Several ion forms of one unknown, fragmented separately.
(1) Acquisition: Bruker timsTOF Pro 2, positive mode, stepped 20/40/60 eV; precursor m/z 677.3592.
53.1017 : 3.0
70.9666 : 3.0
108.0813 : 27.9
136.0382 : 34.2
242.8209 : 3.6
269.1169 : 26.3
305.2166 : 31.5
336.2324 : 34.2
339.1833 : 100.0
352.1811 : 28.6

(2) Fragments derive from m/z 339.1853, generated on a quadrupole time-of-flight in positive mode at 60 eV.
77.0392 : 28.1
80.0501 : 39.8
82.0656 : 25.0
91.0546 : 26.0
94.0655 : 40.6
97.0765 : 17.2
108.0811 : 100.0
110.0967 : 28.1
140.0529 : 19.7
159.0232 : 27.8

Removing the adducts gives 338.1760 from 677.3592 as [2M+H]+, 338.1780 from 339.1853 as [M+H]+.
{"formula": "C16H26N4O2S", "fragments": "from the [M+H]+ precursor, 110.0967 C7H12N+, 108.0811 C7H10N+, 94.0655 C6H8N+, 80.0501 C5H6N+, 77.0392 C6H5+", "smiles": "CCc1nc(S(=O)(=O)N2CCC3CCC32CN)cn1CC1CC1"}
